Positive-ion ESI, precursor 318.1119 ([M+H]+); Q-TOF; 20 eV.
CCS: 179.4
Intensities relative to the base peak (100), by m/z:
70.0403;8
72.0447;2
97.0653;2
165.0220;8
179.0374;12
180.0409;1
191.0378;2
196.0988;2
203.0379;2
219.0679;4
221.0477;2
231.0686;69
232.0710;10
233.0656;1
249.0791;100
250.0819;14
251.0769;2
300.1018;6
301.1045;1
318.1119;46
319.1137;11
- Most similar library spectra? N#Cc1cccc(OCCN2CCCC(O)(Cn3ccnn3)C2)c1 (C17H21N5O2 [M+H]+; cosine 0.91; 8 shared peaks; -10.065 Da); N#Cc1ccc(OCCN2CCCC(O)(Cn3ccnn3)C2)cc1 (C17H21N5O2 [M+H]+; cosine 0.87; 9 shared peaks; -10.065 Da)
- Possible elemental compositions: C15H16ClN5O (+0.9 ppm), C10H24NO6PS (-5.0 ppm), C14H21FNO2PS (+10.0 ppm); 56 CHNOPSFCl formulas within 10 ppm
- Deduce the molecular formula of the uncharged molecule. C15H16ClN5O
- Formula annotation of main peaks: 300.1018 C15H15ClN5+, 249.0791 C13H14ClN2O+, 231.0686 C13H12ClN2+, 219.0679 C12H12ClN2+, 179.0374 C9H8ClN2+, 165.0220 C8H6ClN2+, 70.0403 C2H4N3+
- Calc. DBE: 10
- Propose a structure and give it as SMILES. N#Cc1ccc(N2CCCC(O)(Cn3ccnn3)C2)cc1Cl
